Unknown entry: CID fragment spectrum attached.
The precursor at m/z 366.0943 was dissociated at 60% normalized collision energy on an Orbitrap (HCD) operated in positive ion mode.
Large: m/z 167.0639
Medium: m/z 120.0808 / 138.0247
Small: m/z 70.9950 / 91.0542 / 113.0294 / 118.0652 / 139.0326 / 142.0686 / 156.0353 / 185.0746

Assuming [M+H]+, what neutral mass results? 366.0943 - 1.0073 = 365.0870 Da.
There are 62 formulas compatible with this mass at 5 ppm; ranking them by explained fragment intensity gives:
C14H13F2N7OS 0.0 ppm, 100%
C16H19N3O3S2 +0.7 ppm, 100%
C13H20FN3O4S2 -2.5 ppm, 100%
Rather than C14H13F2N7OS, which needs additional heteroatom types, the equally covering C16H19N3O3S2 is selected (+0.7 ppm, RDBE 9).
Fragments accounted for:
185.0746 C8H13N2OS+, loss of C8H7NO2S
167.0639 C8H11N2S+, loss of C8H9NO3S
142.0686 C7H12NS+, loss of C9H8N2O3S
138.0247 C6H6N2S+, loss of C10H14NO3S
120.0808 C8H10N+, loss of C8H10N2O3S2
118.0652 C8H8N+, loss of C8H12N2O3S2
113.0294 C5H7NS+, loss of C11H13N2O3S
Output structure CCCc1nc(C)c(C(=O)NS(=O)(=O)N2CCc3ccccc32)s1, formula C16H19N3O3S2.
